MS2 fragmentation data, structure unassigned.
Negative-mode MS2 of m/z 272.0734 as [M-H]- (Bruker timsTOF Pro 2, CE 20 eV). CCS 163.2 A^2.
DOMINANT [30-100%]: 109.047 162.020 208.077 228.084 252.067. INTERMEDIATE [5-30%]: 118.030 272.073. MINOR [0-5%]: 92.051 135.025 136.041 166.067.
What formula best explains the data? C15H12FNO3. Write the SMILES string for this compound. O=C(Cc1ccccc1F)Nc1ccc(C(=O)O)cc1. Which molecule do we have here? 4-[2-(2-fluorophenyl)acetamido]benzoic acid.
